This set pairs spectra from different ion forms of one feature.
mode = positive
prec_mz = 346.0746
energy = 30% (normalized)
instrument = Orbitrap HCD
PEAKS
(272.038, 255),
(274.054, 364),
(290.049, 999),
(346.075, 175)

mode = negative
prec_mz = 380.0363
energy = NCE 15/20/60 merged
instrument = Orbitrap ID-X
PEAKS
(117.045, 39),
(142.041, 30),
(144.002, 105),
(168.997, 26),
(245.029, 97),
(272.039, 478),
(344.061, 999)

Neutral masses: 345.0673 from 346.0746 as [M+H]+, 345.0669 from 380.0363 as [M+Cl]-.
Chemical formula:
C17H13ClFN3O2
Label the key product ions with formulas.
from the [M+Cl]- precursor, 344.061 C17H12ClFN3O2-; 272.039 C14H8ClFN3-; 144.002 C6H4ClFN-; 142.041 C8H4N3-
In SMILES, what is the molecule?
CCOC(=O)c1nc(Nc2ccc(F)c(Cl)c2)c2ccccc2n1
